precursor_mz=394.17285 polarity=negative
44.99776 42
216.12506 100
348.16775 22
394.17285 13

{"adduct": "[M+HCOO]-", "neutral_mass": "349.1750", "formula": "C16H23N5O4", "precursor_ion": "C17H24N5O6-", "neutral_losses": "CH2O2 (formic acid from the adduct) to 348.16775", "groups": "alcohol; imidazole; pyrimidine", "smiles": "N(c1ncnc2c1ncn2C1OC(CO)C(O)C1O)C1CCCCC1", "name": "N6-Cyclohexyladenosine", "instrument": "Orbitrap ID-X", "collision_energy": "15% (normalized)"}
